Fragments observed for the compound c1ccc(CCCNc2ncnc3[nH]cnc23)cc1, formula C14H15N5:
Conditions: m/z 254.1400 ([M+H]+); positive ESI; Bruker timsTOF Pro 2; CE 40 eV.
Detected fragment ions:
91.055=100% "C7H7+"
136.062=28% "C5H6N5+"
119.036=13% "C5H3N4+"
135.054=6% "C5H5N5+"
254.140=6% "C14H16N5+"
94.040=2%
Collision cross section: 155.0
